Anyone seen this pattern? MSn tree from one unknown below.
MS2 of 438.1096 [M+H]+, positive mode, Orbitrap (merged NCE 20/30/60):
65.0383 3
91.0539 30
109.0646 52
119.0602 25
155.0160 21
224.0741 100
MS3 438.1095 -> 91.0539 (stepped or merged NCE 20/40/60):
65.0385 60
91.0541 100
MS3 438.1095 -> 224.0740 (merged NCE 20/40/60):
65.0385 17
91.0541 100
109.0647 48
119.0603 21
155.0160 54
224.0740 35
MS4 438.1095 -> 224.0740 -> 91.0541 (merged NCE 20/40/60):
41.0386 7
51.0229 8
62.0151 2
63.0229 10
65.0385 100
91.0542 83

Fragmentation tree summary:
C20H19F3N3O3S+ -(C13H12F3N3O3S)-> C7H7+
C20H19F3N3O3S+ -(C9H5F3N2O)-> C11H14NO2S+ -(C4H7NO2S)-> C7H7+
What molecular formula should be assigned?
C20H18F3N3O3S
Which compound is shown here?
5-[1-(3-METHYLBENZENESULFONYL)PYRROLIDIN-2-YL]-3-[3-(TRIFLUOROMETHYL)PHENYL]-1,2,4-OXADIAZOLE
Tentative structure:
Cc1cccc(S(=O)(=O)N2CCCC2c2nc(-c3cccc(C(F)(F)F)c3)no2)c1
